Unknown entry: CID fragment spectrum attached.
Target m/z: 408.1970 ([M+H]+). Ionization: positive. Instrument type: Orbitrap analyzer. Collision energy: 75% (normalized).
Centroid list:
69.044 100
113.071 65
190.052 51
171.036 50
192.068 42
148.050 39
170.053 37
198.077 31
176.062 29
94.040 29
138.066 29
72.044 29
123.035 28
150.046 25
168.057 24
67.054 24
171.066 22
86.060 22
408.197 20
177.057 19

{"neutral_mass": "407.1881", "precursor_ion": "C18H24F2N7O2+", "formula": "C18H23F2N7O2", "smiles": "C1COCCN1c1nc(-c2cnc(N)cc2C(F)F)nc(N2CCOCC2C)n1"}
